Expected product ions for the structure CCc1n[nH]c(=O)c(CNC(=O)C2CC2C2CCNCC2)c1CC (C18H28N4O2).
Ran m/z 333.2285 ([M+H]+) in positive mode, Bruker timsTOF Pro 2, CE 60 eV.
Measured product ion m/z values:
abundant (above 30% of base peak)	82.066 [C5H8N+] / 84.045 [C4H6NO+] / 96.082 [C6H10N+] / 108.082 [C7H10N+] / 109.078 [C6H9N2+] / 137.108 [C8H13N2+] / 152.108 [C9H14NO+] / 165.103 [C9H13N2O+]
less abundant (5-30%)	79.055 [C6H7+] / 91.055 [C7H7+] / 94.066 [C6H8N+] / 95.086 [C7H11+]
